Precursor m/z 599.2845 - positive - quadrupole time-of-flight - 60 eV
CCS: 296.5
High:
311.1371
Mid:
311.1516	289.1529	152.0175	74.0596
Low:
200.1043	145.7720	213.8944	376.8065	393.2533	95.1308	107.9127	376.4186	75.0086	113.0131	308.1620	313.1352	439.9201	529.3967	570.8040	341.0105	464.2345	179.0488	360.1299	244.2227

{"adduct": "[2M+Na]+", "formula": "C16H20N2O3", "rdbe": "8", "name": "N-(1-acetylazetidin-3-yl)-2,2-dimethyl-2,3-dihydro-1-benzofuran-5-carboxamide", "smiles": "CC(=O)N1CC(NC(=O)c2ccc3c(c2)CC(C)(C)O3)C1"}
